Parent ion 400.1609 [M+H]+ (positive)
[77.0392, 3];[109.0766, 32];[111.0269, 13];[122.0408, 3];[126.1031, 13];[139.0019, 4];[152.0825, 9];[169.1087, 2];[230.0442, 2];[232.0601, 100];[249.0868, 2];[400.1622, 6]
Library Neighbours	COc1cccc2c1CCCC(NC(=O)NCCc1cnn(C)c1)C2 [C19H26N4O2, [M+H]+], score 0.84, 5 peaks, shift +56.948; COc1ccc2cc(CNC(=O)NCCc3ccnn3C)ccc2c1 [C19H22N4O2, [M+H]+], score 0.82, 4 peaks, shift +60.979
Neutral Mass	399.1529
Formula	C20H22FN5OS
Precursor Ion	C20H23FN5OS+
Fragments	232.0601 C13H11FNS+; 152.0825 C7H10N3O+; 126.1031 C6H12N3+
Smiles	CC(NC(=O)NC1CCCc2nc(-c3ccc(F)cc3)sc21)c1nccn1C
Instrument	Bruker timsTOF Pro 2
Collision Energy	stepped 20/40/60 eV
Ccs	197.7
